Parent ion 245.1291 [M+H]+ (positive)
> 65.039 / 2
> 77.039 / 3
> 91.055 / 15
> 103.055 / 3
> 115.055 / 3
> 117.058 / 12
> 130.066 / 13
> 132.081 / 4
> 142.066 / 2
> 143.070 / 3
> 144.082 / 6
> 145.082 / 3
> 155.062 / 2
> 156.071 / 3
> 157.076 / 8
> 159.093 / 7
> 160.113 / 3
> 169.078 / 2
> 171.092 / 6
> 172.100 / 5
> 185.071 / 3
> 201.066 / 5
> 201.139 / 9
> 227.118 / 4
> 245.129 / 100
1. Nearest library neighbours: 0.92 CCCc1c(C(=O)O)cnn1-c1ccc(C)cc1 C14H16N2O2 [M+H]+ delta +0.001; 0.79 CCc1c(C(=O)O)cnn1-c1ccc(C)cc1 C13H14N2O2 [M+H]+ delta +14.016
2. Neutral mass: 244.1212
3. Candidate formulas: C9H19F3N2S (-1.1 ppm), C14H16N2O2 (+2.6 ppm), C12H21O3P (-4.1 ppm), C13H21ClO2 (-4.9 ppm), C8H18F2N2O4 (-6.7 ppm); 12 CHNOPSFCl formulas within 10 ppm
4. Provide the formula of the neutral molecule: C14H16N2O2
5. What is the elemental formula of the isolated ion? C14H17N2O2+
6. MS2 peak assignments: 227.118 C14H15N2O+, 201.139 C13H17N2+, 201.066 C11H9N2O2+, 172.100 C11H12N2+, 171.092 C11H11N2+, 159.093 C10H11N2+, 157.076 C10H9N2+, 91.055 C7H7+
7. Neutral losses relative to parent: H2O (water) to 227.118; CO2 (carbon dioxide) to 201.139
8. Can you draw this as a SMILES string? CCCc1c(C(=O)O)cnn1-c1ccccc1C
9. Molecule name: 1-(2-methylphenyl)-5-propyl-1H-pyrazole-4-carboxylic acid
10. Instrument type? Bruker timsTOF Pro 2
11. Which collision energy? 20/40/60 eV combined
12. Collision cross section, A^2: 154.4
